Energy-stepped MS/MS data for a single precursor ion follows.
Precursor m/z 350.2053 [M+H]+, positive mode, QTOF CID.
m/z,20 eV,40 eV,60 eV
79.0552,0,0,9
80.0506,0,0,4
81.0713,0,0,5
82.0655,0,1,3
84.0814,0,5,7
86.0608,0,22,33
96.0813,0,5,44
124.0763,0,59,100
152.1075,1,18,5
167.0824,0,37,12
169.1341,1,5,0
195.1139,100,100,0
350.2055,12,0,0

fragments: 195.1139 C10H15N2O2+; 167.0824 C8H11N2O2+; 152.1075 C9H14NO+; 96.0813 C6H10N+; 86.0608 C4H8NO+
formula: C16H26F3N3O2
smiles: C1(=O)CCCN1C1CCN(C(=O)NC(C(C)CC)C(F)(F)F)CC1
